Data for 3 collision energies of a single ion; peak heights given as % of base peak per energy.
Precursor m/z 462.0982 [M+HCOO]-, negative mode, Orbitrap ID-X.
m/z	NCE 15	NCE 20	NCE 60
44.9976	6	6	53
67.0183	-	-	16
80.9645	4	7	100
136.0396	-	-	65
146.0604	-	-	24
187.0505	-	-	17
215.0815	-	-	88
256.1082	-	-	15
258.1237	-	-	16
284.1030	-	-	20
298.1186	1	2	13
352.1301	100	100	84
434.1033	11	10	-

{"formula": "C19H19N3O6S", "name": "2-(3-{[4-(2-furoyl)-1-piperazinyl]carbonyl}phenyl)-3-isothiazolidinone 1,1-dioxide", "smiles": "O=C(c1cccc(N2C(=O)CCS2(=O)=O)c1)N1CCN(C(=O)c2ccco2)CC1"}
